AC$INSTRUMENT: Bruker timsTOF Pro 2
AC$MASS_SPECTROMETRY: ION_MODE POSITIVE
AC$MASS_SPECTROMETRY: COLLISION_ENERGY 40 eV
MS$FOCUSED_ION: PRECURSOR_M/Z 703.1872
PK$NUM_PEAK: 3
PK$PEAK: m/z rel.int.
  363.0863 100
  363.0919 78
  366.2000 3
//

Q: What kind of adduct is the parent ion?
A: [2M+Na]+
Q: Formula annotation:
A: C14H17FN4O3S
